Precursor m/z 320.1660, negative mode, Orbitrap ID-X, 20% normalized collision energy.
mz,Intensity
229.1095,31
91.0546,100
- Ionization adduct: [M-H]-
- Top-ranked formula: C21H23NO2
- Which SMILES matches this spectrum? O=C1c2ccccc2C(O)(Cc2ccccc2)N1C1CCCCC1
